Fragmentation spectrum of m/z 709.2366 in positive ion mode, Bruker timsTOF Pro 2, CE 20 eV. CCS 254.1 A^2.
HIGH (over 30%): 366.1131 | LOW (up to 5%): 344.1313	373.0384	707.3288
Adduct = [2M+Na]+
Neutral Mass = 343.1231
Formula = C16H19F2NO5
Precursor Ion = C32H38F4N2NaO10+
Rdbe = 7
